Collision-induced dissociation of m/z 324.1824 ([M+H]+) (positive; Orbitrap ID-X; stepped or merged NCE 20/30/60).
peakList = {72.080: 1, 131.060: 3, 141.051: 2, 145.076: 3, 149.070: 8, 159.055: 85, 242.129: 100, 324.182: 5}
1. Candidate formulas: C10H23ClFN9 (+0.7 ppm), C18H21N5O (+1.6 ppm), C10H25N7O3S (+3.6 ppm); 11 CHNOPSFCl formulas within 5 ppm
2. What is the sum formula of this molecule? C18H21N5O
3. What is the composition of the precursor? C18H22N5O+
4. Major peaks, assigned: 242.129 C14H16N3O+; 159.055 C9H7N2O+; 149.070 C8H9N2O+; 145.076 C9H9N2+; 131.060 C8H7N2+
5. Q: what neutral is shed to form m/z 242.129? C4H6N2
6. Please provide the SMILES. Cc1nccn1CC1CCCN1C(=O)c1ccc2c(c1)ncn2C
